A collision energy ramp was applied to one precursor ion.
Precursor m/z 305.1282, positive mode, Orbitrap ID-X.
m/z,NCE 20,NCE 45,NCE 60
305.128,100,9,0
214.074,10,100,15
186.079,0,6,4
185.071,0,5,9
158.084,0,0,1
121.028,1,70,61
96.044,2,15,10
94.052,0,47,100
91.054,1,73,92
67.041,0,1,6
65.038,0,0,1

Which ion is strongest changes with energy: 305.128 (C19H17N2O2+) at the low end, 94.052 (C5H6N2+) at the high end.
Adduct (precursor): [M+H]+. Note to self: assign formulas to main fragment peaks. 214.074 C12H10N2O2+; 121.028 C7H5O2+; 94.052 C5H6N2+; 91.054 C7H7+. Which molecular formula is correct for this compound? C19H16N2O2. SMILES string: O=C(Nc1cccnc1)c1ccc(OCc2ccccc2)cc1. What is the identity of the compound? 4-(benzyloxy)-N-(pyridin-3-yl)benzamide.
